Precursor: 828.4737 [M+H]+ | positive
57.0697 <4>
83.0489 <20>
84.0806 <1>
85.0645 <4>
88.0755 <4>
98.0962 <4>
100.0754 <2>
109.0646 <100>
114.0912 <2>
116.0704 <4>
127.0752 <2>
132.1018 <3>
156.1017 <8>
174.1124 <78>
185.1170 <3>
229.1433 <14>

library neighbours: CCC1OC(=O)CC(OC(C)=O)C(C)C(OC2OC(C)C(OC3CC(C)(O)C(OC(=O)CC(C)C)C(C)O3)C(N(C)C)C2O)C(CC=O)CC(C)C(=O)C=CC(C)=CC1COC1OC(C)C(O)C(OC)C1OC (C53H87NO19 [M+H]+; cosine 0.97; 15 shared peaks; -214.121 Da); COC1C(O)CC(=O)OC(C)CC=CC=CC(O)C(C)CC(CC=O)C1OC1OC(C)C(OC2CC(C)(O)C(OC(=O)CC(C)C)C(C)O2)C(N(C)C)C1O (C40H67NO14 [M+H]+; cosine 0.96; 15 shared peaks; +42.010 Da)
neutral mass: 827.4667
formula: C42H69NO15
fragments: 229.1433 C12H21O4+; 174.1124 C8H16NO3+; 156.1017 C8H14NO2+; 109.0646 C7H9O+; 98.0962 C6H12N+; 88.0755 C4H10NO+; 85.0645 C5H9O+; 83.0489 C5H7O+
name: josamycin
smiles: CN(C)C1C(O)C(OC2C(CC=O)CC(C)C(O)C=CC=CCC(C)OC(=O)CC(OC(C)=O)C2OC)OC(C)C1OC1CC(C)(O)C(OC(=O)CC(C)C)C(C)O1
instrument: Orbitrap ID-X
collision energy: NCE 30%
